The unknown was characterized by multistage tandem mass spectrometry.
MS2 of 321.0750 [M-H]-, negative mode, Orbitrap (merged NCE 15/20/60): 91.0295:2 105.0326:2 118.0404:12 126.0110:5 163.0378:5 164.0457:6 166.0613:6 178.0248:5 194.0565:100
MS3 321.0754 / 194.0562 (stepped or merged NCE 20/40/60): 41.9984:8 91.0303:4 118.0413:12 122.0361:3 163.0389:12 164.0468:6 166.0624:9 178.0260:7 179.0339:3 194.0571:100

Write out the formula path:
C14H14ClN4O3-, minus C6H6ClN gives C8H8N3O3-
Formula	C14H15ClN4O3
Smiles	COCc1cc(=O)n(CC(=O)Nc2ccc(Cl)cc2)c(N)n1
Name	2-[2-AMINO-4-(METHOXYMETHYL)-6-OXO-1,6-DIHYDROPYRIMIDIN-1-YL]-N-(4-CHLOROPHENYL)ACETAMIDE
